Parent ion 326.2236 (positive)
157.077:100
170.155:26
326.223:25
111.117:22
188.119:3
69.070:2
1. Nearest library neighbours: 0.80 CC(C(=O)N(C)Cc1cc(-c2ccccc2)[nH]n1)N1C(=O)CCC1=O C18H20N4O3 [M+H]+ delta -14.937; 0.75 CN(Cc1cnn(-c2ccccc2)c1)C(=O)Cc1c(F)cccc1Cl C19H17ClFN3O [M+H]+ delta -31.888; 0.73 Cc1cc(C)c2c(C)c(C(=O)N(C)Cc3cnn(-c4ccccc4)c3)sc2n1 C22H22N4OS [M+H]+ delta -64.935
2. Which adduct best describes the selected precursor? [M+H]+
3. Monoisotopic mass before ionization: 325.2154
4. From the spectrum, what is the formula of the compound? C20H27N3O
5. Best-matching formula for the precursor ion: C20H28N3O+
6. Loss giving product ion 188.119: C9H14O
7. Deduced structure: [nH]1cc(-c2ccccc2)nc1CN(C)C(=O)C(C)(C)C1CCCC1
8. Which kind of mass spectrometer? Bruker timsTOF Pro 2
9. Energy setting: 20 eV
10. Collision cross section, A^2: 185.3
